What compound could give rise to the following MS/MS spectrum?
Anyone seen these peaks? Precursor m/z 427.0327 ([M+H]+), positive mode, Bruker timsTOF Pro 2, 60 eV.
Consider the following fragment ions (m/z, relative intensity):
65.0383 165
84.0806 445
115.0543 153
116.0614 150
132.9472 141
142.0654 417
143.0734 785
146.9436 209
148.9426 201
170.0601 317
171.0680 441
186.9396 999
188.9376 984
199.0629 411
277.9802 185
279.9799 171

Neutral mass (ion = [M+H]+): 427.0327 - 1.0073 = 426.0254 Da.
Allowing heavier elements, C17H19BrN2O4S fits at +1.3 ppm (RDBE 9).
Identify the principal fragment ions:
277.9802 C12H9BrNO2+, loss of C5H11NO2S
199.0629 C12H9NO2+, loss of C5H11BrNO2S
186.9396 C6H4BrO2+, loss of C11H16N2O2S
170.0601 C11H8NO+, loss of C6H12BrNO3S
146.9436 C4H4BrO+, loss of C13H16N2O3S
84.0806 C5H10N+, loss of C12H10BrNO4S; tetrahydropyridinium (piperidine type)
65.0383 C5H5+, loss of C12H15BrN2O4S
Product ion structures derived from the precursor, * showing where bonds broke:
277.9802 *c1ccc(NC(=O)c2oc(Br)cc2C)cc1
199.0629 *c1ccc(NC(=O)c2oc(*)cc2C)cc1
186.9396 *C(=O)c1oc(Br)cc1C
146.9436 *c1cc(Br)oc1*
Formula C17H19BrN2O4S - structure Cc1cc(Br)oc1C(=O)Nc1ccc(S(=O)(=O)N2CCCCC2)cc1.
